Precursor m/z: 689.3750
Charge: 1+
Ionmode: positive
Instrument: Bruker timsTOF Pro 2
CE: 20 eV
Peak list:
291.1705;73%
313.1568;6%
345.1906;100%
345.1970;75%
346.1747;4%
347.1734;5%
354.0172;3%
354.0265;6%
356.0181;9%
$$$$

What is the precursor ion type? [2M+H]+. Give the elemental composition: C18H24N4O3. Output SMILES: COCCN1C(=O)NC2CN(Cc3ccc(C#N)c(OC)c3)CCC21. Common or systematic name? 4-{[(3aR,7aS)-1-(2-methoxyethyl)-2-oxo-octahydro-1H-imidazo[4,5-c]pyridin-5-yl]methyl}-2-methoxybenzonitrile.
